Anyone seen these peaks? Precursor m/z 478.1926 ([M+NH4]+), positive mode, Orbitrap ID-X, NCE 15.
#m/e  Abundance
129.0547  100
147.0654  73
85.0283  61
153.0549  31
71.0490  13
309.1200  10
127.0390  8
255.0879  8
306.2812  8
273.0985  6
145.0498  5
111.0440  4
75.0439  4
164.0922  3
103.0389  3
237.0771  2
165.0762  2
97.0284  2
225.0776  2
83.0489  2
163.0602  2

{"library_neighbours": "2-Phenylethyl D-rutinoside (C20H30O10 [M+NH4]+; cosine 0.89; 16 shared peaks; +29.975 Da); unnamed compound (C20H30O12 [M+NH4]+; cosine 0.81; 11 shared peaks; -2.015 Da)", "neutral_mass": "460.1581", "candidate_formulas": "C20H28O12 (+1.5 ppm), C17H32Cl2FN4O3P (+3.2 ppm), C26H30Cl2O3 (+3.4 ppm), C24H23F3N2O4 (-4.8 ppm); 143 CHNOPSFCl formulas within 5 ppm", "formula": "C20H28O12", "fragments": "153.0549 C8H9O3+; 147.0654 C6H11O4+; 129.0547 C6H9O3+; 85.0283 C4H5O2+; 71.0490 C4H7O+", "class": "Organic oxygen compounds > Organooxygen compounds > Carbohydrates and carbohydrate conjugates", "smiles": "O=C(OC)c1ccccc1OC1OC(CO)C(O)C(O)C1OC1OC(C)C(O)C(O)C1O"}
